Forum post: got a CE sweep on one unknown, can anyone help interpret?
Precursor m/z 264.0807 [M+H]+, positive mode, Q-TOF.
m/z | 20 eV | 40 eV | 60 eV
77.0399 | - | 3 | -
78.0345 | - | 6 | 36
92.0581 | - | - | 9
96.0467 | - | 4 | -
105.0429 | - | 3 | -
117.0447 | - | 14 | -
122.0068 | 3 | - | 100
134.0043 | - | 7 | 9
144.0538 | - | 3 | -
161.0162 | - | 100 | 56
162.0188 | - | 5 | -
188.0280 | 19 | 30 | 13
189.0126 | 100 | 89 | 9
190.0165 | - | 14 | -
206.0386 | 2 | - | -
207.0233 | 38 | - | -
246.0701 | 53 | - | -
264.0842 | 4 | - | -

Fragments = 246.0701 C12H12N3OS+, 189.0126 C9H5N2OS+, 188.0280 C9H6N3S+, 161.0162 C8H5N2S+, 78.0345 C5H4N+
Formula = C12H13N3O2S
Smiles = CC(CO)NC(=O)c1csc(-c2ccccn2)n1
